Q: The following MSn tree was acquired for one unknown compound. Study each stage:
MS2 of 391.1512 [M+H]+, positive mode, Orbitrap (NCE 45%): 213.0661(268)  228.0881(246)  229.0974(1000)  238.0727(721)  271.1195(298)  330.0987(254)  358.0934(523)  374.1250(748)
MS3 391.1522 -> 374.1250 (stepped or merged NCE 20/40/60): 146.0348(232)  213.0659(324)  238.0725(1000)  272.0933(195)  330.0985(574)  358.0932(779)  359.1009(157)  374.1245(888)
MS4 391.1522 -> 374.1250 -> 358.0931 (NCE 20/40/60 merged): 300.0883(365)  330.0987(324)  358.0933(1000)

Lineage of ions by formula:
C20H19N6O3+ -(H3N)-> C20H16N5O3+ -(CH4)-> C19H12N5O3+
Anyone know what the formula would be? C20H18N6O3. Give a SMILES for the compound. c1cnc(Nc2nc(-c3ccc(OC)c(OC)c3)cc3nccn23)c(C(N)=O)c1. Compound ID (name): BAY 61-3606.
